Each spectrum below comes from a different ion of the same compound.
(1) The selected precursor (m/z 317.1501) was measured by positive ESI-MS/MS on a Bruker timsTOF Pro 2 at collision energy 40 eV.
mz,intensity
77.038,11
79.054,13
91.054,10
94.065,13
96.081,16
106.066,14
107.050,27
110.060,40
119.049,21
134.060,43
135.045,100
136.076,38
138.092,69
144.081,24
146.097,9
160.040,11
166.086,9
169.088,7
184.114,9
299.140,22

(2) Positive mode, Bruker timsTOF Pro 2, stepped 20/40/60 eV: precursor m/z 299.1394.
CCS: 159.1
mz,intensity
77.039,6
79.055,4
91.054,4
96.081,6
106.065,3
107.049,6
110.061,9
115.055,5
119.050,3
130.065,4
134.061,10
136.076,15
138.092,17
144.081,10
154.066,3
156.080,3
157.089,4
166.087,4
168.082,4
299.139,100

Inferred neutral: 316.1428 from 317.1501 as [M+H]+; 316.1427 from 299.1394 as [M+H-H2O]+
1. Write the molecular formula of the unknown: C17H20N2O4
2. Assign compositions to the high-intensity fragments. from the [M+H-H2O]+ precursor, 144.081 C10H10N+; 138.092 C8H12NO+; 136.076 C8H10NO+; 134.061 C8H8NO+; 110.061 C6H8NO+
3. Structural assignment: Cc1noc(C)c1CC(C)C(=O)NCc1cccc(C(=O)O)c1
